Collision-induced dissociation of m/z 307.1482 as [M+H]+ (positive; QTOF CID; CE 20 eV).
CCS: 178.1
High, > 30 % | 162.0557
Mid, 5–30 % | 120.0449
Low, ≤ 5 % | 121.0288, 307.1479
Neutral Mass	306.1402
Candidate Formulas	C24H18 (+0.2 ppm), C16H22N2O2S (+2.4 ppm), C15H24ClFO3 (+3.7 ppm), C12H22N2O7 (-5.8 ppm), C10H22ClF3N4O (-8.2 ppm); 32 CHNOPSFCl formulas within 10 ppm
Formula	C16H22N2O2S
Smiles	S(CC)C1CCCC1NC(=O)c1ccc(NC(C)=O)cc1
